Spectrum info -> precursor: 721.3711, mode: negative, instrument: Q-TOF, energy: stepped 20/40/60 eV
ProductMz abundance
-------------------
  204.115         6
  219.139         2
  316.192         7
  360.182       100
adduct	[2M-H]-
formula	C20H27NO5
smiles	COc1ccc(C2(C(=O)N3CCC(C(=O)O)C3)CCCCC2)cc1OC
